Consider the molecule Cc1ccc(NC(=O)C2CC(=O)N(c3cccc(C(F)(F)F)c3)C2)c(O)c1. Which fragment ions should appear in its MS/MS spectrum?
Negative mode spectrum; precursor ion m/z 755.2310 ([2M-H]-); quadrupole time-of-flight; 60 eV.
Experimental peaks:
mz,intensity,formula
254.0439,9,C12H7F3NO2-
204.0663,100,C11H10NO3-
172.0764,11,C11H10NO-
160.0768,8,C10H10NO-
160.0382,16,C7H5F3N-
132.0451,9,C8H6NO-
122.0606,6,C7H8NO-
